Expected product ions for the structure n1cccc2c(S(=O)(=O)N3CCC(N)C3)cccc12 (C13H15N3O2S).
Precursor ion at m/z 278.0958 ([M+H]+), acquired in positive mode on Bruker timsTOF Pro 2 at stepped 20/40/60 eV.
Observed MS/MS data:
<pre>
peak_mz: 128.0501 | y: 1000
peak_mz: 278.0966 | y: 723
peak_mz: 261.0702 | y: 189
peak_mz: 101.0391 | y: 147
peak_mz: 192.0123 | y: 113
peak_mz: 102.0381 | y: 50
peak_mz: 77.0389 | y: 45
peak_mz: 130.0653 | y: 36
peak_mz: 194.0276 | y: 25
peak_mz: 75.0234 | y: 23
</pre>
